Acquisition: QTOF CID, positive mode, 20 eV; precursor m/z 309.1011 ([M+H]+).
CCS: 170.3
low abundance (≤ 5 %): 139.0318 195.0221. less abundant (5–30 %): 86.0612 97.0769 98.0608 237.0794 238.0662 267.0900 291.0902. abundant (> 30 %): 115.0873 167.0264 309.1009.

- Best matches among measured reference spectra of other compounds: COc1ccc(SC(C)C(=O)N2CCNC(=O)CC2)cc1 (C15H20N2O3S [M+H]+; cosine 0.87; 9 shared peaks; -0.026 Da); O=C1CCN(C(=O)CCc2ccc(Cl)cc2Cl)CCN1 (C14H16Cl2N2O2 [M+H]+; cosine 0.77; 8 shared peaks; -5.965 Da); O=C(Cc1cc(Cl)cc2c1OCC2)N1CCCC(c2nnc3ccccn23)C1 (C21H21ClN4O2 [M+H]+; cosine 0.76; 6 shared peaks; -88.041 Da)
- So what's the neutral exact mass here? 308.0928
- Identify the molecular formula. C15H17ClN2O3
- Identify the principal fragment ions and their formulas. 237.0794 C12H14ClN2O+, 167.0264 C9H8ClO+, 115.0873 C5H11N2O+, 97.0769 C5H9N2+, 86.0612 C4H8NO+
- Name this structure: 1-(6-chloro-3,4-dihydro-2H-1-benzopyran-3-carbonyl)-1,4-diazepan-5-one
- Structure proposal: O=C1CCN(C(=O)C2COc3ccc(Cl)cc3C2)CCN1
